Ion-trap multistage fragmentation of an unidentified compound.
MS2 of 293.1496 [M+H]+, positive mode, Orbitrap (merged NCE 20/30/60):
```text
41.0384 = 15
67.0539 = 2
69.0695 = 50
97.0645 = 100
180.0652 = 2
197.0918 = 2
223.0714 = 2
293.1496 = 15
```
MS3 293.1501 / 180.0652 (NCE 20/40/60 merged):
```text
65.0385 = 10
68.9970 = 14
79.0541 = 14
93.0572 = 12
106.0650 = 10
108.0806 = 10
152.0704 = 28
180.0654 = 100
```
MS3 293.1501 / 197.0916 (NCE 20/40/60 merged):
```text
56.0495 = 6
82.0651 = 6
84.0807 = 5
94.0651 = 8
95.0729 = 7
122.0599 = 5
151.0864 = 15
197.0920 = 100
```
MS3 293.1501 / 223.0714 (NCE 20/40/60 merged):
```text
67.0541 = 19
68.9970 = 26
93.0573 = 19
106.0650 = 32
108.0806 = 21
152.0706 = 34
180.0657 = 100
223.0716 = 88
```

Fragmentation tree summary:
C15H21N2O4+, minus C6H11NO gives C9H10NO3+
C15H21N2O4+, minus C6H8O gives C9H13N2O3+
C15H21N2O4+, minus C5H10 gives C10H11N2O4+
State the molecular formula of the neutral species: C15H20N2O4. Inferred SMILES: CCC1(C(=O)N2CCC(c3cc(C(=O)O)on3)CC2)CC1.
